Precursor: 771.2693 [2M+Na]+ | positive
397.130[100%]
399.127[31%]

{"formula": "C20H23ClN2O3", "instrument": "Bruker timsTOF Pro 2", "collision_energy": "20 eV", "ccs": "260.1"}
